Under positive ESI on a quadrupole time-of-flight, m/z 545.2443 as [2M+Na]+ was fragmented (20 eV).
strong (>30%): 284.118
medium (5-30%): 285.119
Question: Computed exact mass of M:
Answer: 261.1277
Question: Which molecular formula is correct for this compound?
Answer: C14H16FN3O
